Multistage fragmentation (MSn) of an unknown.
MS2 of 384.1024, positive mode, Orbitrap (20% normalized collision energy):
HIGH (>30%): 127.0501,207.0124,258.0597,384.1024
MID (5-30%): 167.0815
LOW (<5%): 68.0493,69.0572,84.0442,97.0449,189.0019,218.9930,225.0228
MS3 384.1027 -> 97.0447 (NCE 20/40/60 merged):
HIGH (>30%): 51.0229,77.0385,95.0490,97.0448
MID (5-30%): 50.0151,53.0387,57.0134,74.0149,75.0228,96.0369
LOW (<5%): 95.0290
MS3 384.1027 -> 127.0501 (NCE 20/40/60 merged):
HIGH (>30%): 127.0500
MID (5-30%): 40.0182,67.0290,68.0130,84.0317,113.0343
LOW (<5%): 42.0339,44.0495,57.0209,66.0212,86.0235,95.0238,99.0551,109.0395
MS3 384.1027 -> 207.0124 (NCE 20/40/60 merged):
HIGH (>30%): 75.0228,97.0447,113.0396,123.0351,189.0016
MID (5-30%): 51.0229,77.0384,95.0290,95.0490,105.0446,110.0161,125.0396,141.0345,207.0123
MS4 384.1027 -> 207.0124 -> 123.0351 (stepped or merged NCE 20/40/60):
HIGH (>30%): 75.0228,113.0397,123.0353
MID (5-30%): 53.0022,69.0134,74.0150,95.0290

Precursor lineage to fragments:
C16H19FN3O5S+ -(C10H13N3O5S)-> C6H6F+
C16H19FN3O5S+ -(C11H12FNO3S)-> C5H7N2O2+
ADDUCT: [M+H]+
FORMULA: C16H18FN3O5S
SMILES: COc1cncc(OC2CCN(S(=O)(=O)c3cc(F)ccc3OC)C2)n1
